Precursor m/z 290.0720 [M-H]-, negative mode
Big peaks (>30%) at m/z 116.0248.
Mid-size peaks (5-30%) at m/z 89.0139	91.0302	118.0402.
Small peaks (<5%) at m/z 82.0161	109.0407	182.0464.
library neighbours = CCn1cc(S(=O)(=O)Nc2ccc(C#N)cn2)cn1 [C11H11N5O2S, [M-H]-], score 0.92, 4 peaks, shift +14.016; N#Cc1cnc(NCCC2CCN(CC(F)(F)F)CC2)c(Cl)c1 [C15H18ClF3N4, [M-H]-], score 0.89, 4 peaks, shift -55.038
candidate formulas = C10H7F2N9 (+0.1 ppm), C12H13N5O2S (+1.0 ppm), C9H14FN5O3S (-3.0 ppm), C9H11F6N3O (-4.7 ppm), C8H15F2NO8 (+9.3 ppm); 41 CHNOPSFCl formulas within 10 ppm
formula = C12H13N5O2S
rdbe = 9
groups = nitrile, sulfonamide, pyridine, imidazole
smiles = CC(C)n1cnc(S(=O)(=O)Nc2cc(C#N)ccn2)c1
instrument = Bruker timsTOF Pro 2
collision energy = 60 eV
ccs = 232.3
